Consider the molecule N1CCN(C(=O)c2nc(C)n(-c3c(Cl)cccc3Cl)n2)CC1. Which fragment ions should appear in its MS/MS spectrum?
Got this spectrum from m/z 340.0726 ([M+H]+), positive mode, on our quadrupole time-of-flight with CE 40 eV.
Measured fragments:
strong (>30%): 253.005 [C10H7Cl2N4+] 253.989 [C10H6Cl2N3O+]
medium (5-30%): 172.968 184.967 212.962 297.031 [C12H11Cl2N4O+]
weak (<5%): 132.961 185.987 211.978 [C8H4Cl2N3+] 322.063 [C14H14Cl2N5+] 323.048 [C14H13Cl2N4O+] 340.073 [C14H16Cl2N5O+]
CCS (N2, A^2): 172.8
